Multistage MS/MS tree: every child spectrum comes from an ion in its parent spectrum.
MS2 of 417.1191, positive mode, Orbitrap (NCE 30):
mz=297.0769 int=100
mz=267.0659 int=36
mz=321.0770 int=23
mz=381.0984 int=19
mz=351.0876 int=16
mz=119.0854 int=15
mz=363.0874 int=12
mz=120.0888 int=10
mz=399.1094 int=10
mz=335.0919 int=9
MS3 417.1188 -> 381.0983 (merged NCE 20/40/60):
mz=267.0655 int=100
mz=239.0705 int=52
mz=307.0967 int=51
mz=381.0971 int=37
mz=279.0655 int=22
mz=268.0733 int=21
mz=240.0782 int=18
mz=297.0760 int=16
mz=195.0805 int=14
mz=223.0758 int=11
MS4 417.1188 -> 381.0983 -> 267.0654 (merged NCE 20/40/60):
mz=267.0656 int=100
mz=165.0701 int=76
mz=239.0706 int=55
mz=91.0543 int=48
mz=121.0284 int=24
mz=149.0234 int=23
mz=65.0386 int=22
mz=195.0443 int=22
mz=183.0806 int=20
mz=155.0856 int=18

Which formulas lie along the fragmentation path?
C21H21O9+ -(H4O2)-> C21H17O7+ -(C5H6O3)-> C16H11O4+
Question: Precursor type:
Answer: [M+H]+
Question: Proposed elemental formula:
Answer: C21H20O9
Question: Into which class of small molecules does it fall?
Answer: Isoflavonoid C-glycosides
Question: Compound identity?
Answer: Puerarin
Question: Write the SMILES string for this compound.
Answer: O=c1c(-c2ccc(O)cc2)coc2c(C3OC(CO)C(O)C(O)C3O)c(O)ccc12
